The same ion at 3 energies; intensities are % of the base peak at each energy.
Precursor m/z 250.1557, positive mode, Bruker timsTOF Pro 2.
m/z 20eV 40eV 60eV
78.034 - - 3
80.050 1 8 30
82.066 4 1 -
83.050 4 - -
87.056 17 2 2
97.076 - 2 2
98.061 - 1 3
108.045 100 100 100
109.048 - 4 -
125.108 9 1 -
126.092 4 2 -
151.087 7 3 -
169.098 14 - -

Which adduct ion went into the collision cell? [M+H]+. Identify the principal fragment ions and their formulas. 169.098 C8H13N2O2+, 108.045 C6H6NO+, 87.056 C3H7N2O+, 80.050 C5H6N+. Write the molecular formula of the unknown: C13H19N3O2. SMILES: Cn1cccc1C(=O)NCCNC(=O)C1CCC1.
